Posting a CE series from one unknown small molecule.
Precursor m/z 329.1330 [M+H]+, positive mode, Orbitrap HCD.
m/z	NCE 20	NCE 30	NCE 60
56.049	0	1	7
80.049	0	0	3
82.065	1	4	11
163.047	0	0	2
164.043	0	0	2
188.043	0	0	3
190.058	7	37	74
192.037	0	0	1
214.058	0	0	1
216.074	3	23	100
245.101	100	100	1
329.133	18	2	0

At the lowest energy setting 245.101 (C10H12F3N4+) is the base peak; at the highest, 216.074 (C9H9F3N3+) is.
FRAGMENTS: 245.101 C10H12F3N4+; 216.074 C9H9F3N3+; 190.058 C7H7F3N3+; 82.065 C5H8N+
FORMULA: C13H15F3N6O
SMILES: Cc1nnc(CN2CCN(c3ccc(C(F)(F)F)nn3)CC2)o1
